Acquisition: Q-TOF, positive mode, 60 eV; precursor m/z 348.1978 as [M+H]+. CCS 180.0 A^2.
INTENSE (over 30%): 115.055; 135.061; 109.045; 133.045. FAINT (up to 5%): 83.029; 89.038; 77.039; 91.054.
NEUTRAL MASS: 347.1897
PRECURSOR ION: C20H27FNO3+
FRAGMENTS: 135.061 C9H8F+, 133.045 C9H6F+, 115.055 C9H7+, 109.045 C7H6F+
DIAGNOSTIC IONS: 109.045 = fluorobenzyl
FORMULA: C20H26FNO3
RDBE: 8
GROUPS: amide; alcohol; benzene ring; piperidine; aryl fluoride
NAME: 3-ethoxy-7-[1-(2-fluorophenyl)cyclopropanecarbonyl]-7-azaspiro[3.5]nonan-1-ol
SMILES: CCOC1CC(O)C12CCN(C(=O)C1(c3ccccc3F)CC1)CC2
